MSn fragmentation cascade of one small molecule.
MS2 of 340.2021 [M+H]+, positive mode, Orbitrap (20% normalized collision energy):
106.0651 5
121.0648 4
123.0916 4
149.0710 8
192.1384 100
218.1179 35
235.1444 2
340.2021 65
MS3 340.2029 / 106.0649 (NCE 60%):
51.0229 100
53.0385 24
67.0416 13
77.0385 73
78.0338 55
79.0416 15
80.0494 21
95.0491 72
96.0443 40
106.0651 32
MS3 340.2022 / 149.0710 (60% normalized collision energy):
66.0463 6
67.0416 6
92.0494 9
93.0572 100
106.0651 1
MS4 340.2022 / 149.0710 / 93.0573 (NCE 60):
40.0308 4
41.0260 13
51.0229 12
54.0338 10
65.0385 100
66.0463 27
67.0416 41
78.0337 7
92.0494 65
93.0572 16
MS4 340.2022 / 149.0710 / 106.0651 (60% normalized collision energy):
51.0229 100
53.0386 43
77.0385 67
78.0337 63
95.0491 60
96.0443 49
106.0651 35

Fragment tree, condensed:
C20H26N3O2+, minus C13H18N2O2 gives C7H8N+
C20H26N3O2+, minus C12H17NO gives C8H9N2O+, minus C2H2NO gives C6H7N+
C20H26N3O2+, minus C12H17NO gives C8H9N2O+, minus CHNO gives C7H8N+
1. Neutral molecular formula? C20H25N3O2
2. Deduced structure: COc1ccccc1CC1CCCN1C(=O)NCCc1cccnc1
3. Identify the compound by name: 2-[(2-methoxyphenyl)methyl]-N-[2-(pyridin-3-yl)ethyl]pyrrolidine-1-carboxamide
